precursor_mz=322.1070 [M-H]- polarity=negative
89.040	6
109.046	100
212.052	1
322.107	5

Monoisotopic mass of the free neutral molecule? 323.1133. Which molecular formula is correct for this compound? C17H16F3NO2. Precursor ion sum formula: C17H15F3NO2-. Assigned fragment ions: 109.046 C7H6F-. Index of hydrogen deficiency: 9. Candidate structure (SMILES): CC(NC(=O)Cc1cccc(F)c1)c1cccc(OC(F)F)c1. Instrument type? Bruker timsTOF Pro 2. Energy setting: 20/40/60 eV combined. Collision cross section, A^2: 172.9.
